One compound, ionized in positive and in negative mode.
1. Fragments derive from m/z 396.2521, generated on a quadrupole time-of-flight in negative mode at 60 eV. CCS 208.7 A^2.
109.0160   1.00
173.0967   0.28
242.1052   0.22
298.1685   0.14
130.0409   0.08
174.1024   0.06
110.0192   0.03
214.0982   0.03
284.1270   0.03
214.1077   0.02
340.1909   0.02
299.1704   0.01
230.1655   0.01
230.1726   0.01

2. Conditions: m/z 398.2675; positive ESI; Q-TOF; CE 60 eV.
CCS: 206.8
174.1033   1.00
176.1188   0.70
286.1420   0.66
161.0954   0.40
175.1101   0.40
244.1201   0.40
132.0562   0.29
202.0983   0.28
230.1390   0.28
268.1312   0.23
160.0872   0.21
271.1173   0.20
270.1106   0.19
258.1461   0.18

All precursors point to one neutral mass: 397.2594 from 396.2521 as [M-H]-; 397.2602 from 398.2675 as [M+H]+.
Neutral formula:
C21H31N7O
Assign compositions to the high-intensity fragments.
from the [M+H]+ precursor, 286.1420 C13H16N7O+, 268.1312 C13H14N7+, 202.0983 C11H12N3O+, 176.1188 C10H14N3+, 174.1033 C10H12N3+
SMILES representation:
Cc1nn(C(C)(C)C)c2nc(C(C)C)cc(C(=O)Nc3ncnn3C(C)(C)C)c12
